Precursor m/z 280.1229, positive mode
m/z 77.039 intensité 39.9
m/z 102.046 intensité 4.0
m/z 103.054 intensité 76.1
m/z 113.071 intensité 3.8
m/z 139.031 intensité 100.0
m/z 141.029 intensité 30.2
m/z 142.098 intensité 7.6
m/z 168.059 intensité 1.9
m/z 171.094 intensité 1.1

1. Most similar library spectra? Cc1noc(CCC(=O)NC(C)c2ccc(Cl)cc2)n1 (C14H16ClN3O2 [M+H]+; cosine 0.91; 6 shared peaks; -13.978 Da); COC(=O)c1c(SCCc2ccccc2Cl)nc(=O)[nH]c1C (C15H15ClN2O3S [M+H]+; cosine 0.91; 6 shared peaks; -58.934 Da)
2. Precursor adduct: [M+H]+
3. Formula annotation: C14H18ClN3O
4. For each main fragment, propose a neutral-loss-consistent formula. 142.098 C6H12N3O+, 139.031 C8H8Cl+, 113.071 C5H9N2O+, 103.054 C8H7+, 102.046 C8H6+, 77.039 C6H5+
5. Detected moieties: secondary amine; benzene ring; aryl chloride
6. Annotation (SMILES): CCCc1noc(CNC(C)c2ccccc2Cl)n1
7. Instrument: Bruker timsTOF Pro 2
8. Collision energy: 20/40/60 eV combined
9. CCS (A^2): 167.1
